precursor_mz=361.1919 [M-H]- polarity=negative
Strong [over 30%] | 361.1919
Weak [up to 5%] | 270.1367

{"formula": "C23H26N2O2", "fragments": "270.1367 C16H18N2O2-", "rdbe": "12", "name": "N-(1-benzyl-2-oxo-1,2,3,4-tetrahydroquinolin-6-yl)cyclohexanecarboxamide", "smiles": "C1CCC(C(=O)Nc2ccc3c(c2)CCC(=O)N3Cc2ccccc2)CC1", "instrument": "Orbitrap ID-X", "collision_energy": "NCE 20%"}
